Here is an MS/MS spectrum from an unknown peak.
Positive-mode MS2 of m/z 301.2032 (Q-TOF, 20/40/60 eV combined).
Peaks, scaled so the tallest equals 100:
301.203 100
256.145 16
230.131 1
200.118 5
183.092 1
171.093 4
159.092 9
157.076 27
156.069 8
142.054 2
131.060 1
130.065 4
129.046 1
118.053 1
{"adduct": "[M+H]+", "neutral_mass": "300.1950", "precursor_ion": "C17H25N4O+", "fragments": "256.145 C15H18N3O+, 200.118 C12H14N3+, 171.093 C11H11N2+, 159.092 C10H11N2+, 157.076 C10H9N2+, 156.069 C10H8N2+", "neutral_losses": "C2H7N (dimethylamine or ethylamine) to 256.145", "formula": "C17H24N4O", "rdbe": "8", "groups": "tertiary amine; benzene ring; morpholine", "smiles": "Cc1nc2ccccc2nc1CN1CCOC(CN(C)C)C1"}
